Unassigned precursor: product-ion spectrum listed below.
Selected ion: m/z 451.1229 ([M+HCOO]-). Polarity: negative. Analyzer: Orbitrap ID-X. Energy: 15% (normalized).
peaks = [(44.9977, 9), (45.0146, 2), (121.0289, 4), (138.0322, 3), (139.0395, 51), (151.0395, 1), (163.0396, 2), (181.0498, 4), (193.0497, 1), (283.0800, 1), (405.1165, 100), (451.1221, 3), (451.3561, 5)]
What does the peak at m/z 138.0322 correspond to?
C7H6O3-
Molecular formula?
C20H22O9
Chemical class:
Organic oxygen compounds > Organooxygen compounds > Carbohydrates and carbohydrate conjugates
State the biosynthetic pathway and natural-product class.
Shikimates and Phenylpropanoids / Phenolic acids (C6-C1) / Simple phenolic acids
Functional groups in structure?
ester; phenol; alcohol; glycoside; benzene ring
Structure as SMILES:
O=C(OCC1OC(Oc2ccc(O)cc2CO)C(O)C(O)C1O)c1ccccc1
Annotated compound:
Nigracin
Anyone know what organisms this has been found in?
Itoa orientalis
